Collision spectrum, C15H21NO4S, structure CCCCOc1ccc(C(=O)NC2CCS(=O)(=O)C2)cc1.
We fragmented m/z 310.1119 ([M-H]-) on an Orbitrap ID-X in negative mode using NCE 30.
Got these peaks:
over 30%: 63.9618 [O2S-]; 78.9853 [CH3O2S-]; 192.1020 [C11H14NO2-]; 310.1105 [C15H20NO4S-] | 5 to 30%: 64.9697 [HO2S-]; 218.1177 [C13H16NO2-]; 234.1124; 246.1489 [C15H20NO2-]
